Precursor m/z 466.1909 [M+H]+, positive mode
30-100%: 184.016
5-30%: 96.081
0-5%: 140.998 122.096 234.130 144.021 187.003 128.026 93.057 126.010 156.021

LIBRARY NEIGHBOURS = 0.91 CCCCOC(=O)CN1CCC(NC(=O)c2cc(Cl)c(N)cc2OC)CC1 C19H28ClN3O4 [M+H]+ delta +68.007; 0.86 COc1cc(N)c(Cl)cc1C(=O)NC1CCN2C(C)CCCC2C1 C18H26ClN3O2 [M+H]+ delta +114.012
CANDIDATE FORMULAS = C23H29ClFN3O4 (+1.2 ppm), C27H23F4N3 (+1.7 ppm), C17H21F6N9 (+2.6 ppm), C22H29F5NO2P (-4.3 ppm), C17H38ClFN3O2PS2 (+4.4 ppm); 109 CHNOPSFCl formulas within 5 ppm
FORMULA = C23H29ClFN3O4
CLASS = Benzoic acids and derivatives
NAME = cisapride
SMILES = COc1cc(N)c(Cl)cc1C(=O)NC1CCN(CCCOc2ccc(F)cc2)CC1OC
INSTRUMENT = Orbitrap ID-X
COLLISION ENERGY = NCE 60
